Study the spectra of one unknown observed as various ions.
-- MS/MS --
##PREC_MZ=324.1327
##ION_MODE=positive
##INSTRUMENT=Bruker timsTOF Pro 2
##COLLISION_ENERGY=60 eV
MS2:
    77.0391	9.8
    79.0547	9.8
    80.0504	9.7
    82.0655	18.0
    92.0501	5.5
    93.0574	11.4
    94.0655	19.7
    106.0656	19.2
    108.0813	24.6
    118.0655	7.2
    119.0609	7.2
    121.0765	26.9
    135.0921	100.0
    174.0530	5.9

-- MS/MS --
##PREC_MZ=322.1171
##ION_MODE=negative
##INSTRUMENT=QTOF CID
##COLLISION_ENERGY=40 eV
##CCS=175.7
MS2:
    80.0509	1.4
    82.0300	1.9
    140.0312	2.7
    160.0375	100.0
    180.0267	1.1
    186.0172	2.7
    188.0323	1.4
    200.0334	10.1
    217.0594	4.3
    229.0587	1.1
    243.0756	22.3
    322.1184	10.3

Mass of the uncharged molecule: 323.1254 from 324.1327 as [M+H]+; 323.1244 from 322.1171 as [M-H]-.
Question: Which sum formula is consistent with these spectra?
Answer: C16H16F3N3O
Question: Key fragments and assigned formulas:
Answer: from the [M-H]- precursor, 243.0756 C11H10F3N2O-; 217.0594 C9H8F3N2O-; 200.0334 C9H5F3NO-; 160.0375 C7H5F3N-
Question: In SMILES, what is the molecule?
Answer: O=C(CN1CCn2cccc2C1)Nc1ccc(C(F)(F)F)cc1
